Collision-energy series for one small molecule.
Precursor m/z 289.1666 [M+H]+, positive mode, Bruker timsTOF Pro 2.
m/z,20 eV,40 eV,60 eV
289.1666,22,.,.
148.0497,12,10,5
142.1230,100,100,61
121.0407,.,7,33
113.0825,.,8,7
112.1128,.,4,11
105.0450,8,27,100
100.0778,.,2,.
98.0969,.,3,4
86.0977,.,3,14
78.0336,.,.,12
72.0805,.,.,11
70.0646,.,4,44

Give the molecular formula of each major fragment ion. 148.0497 C7H6N3O+; 142.1230 C8H16NO+; 121.0407 C6H5N2O+; 112.1128 C7H14N+; 86.0977 C5H12N+; 78.0336 C5H4N+; 72.0805 C4H10N+; 70.0646 C4H8N+. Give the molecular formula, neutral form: C15H20N4O2. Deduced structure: CC(c1nc(-c2ccncc2)no1)N1CCOC(CC)C1. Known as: 2-ethyl-4-{1-[3-(pyridin-4-yl)-1,2,4-oxadiazol-5-yl]ethyl}morpholine.
